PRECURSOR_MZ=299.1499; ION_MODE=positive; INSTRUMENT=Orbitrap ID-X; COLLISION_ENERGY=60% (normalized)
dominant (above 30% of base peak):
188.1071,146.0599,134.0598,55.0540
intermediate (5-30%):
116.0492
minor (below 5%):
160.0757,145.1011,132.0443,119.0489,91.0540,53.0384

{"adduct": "[M+H]+", "formula": "C16H18N4O2", "smiles": "c1cccc2c1C(=O)N(C(C(=O)Nc1cn[nH]c1)C(C)C)C2"}
